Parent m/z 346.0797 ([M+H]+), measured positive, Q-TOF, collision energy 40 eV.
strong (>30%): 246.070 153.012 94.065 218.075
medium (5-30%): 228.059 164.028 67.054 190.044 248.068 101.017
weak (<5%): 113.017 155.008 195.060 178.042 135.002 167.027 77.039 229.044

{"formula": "C15H15N5OS2", "groups": "amide, aniline nitrogen, piperidine, thiophene, thiazole, pyrimidine", "smiles": "n1cnc2sccc2c1N1CCCC(C(=O)Nc2nccs2)C1", "name": "N-(1,3-thiazol-2-yl)-1-{thieno[2,3-d]pyrimidin-4-yl}piperidine-3-carboxamide"}
